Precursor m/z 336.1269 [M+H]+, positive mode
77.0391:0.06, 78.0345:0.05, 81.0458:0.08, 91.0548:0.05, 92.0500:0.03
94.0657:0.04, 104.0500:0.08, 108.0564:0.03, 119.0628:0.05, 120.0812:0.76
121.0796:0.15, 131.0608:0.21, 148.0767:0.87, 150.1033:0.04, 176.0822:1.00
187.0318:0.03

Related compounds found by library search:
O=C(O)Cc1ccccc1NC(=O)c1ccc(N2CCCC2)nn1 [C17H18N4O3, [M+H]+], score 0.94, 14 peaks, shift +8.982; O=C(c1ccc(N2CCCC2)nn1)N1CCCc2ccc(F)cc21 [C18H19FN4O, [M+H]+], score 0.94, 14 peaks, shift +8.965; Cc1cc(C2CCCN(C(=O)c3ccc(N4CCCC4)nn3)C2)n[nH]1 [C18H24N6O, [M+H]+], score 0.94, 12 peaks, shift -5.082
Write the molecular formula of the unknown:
C15H15F2N5O2
Fragment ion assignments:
176.0822 C9H10N3O+, 131.0608 C8H7N2+
What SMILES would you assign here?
c1cnc(NC(=O)c2ccc(N3CCCC3)nn2)c(OC(F)F)c1
Which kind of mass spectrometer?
Bruker timsTOF Pro 2
Which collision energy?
40 eV
Collision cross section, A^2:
176.7
